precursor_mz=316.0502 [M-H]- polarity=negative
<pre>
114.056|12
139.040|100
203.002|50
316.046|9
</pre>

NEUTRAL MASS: 317.0569
FORMULA: C12H15NO7S
SMILES: COC(=O)c1cc(S(=O)(=O)N2CCCC2C(=O)O)oc1C
INSTRUMENT: Bruker timsTOF Pro 2
COLLISION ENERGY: stepped 20/40/60 eV
CCS: 175.4
